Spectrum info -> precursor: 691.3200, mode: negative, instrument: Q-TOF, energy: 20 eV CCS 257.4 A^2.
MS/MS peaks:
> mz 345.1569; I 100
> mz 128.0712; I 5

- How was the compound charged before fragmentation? [2M-H]-
- Which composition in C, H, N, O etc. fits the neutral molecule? C17H22N4O4
- Title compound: 1-{[(5-methoxy-1-methyl-1H-1,3-benzodiazol-2-yl)methyl]carbamoyl}piperidine-3-carboxylic acid
- SMILES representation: C1C(C(=O)O)CCCN1C(=O)NCc1nc2cc(OC)ccc2n1C
